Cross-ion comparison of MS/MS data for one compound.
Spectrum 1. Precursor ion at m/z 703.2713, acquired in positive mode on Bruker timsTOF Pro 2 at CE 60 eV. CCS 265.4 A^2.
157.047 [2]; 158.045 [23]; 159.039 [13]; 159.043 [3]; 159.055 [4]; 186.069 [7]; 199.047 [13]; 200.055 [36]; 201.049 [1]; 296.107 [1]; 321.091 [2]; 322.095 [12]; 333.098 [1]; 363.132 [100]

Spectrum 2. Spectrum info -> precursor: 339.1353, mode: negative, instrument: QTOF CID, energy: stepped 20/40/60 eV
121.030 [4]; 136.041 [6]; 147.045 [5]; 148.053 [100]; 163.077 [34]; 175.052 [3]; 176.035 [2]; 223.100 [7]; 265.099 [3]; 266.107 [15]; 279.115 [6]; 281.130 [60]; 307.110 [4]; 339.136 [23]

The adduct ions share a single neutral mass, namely 340.1410 from 703.2713 as [2M+Na]+; 340.1426 from 339.1353 as [M-H]-.
formula	C19H20N2O4
fragments	from the [2M+Na]+ precursor, 363.132 C19H20N2NaO4+; 159.055 C9H7N2O+
smiles	C=CCc1ccc(OCC(=O)Nc2cccc(C(N)=O)c2)c(OC)c1
